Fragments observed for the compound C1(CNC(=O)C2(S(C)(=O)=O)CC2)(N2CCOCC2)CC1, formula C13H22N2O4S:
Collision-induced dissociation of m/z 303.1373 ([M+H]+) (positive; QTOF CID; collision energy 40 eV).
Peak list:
84.0815 73
86.0609 112
97.0768 49
100.0762 142
110.0970 89
112.0762 999
128.1078 77
140.1076 752
147.0117 527
156.1263 198
216.0695 78
303.1379 112
